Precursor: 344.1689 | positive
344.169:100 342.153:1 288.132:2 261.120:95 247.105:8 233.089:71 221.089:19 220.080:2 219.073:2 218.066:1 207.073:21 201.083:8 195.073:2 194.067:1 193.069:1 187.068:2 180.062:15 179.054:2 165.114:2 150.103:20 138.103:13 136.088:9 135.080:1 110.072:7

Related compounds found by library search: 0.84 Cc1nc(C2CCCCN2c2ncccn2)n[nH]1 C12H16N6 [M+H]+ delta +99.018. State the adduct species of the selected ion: [M+H]+. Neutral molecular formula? C18H19F2N5. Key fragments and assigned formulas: 261.120 C15H15F2N2+, 233.089 C13H11F2N2+, 221.089 C12H11F2N2+, 207.073 C11H9F2N2+, 150.103 C8H12N3+. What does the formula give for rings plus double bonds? 11. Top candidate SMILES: Cc1cc(N2CCCC(c3nncn3C)C2)c2ccc(F)c(F)c2n1. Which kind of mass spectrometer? Bruker timsTOF Pro 2. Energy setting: 40 eV. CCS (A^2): 174.7.
